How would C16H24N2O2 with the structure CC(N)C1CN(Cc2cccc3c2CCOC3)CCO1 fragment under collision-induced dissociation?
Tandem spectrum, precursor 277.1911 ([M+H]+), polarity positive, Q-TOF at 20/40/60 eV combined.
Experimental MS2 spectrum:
ProductMz: 277.1913 260.1650 187.1119 147.0808 119.0860 117.0703 115.0548 91.0549
norm. int.: 1000 265 35 504 22 845 469 256
Ion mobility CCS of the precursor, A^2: 161.9
